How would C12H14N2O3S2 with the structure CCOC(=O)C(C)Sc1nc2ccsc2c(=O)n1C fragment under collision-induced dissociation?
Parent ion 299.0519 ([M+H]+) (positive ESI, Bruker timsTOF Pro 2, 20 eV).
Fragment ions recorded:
m/z & I(rel) \\
152.017 & 12 \\
165.012 & 4 \\
199.000 & 4 \\
225.016 & 9 \\
253.011 & 100 \\
255.007 & 10 \\
271.021 & 7 \\
299.053 & 69 \\
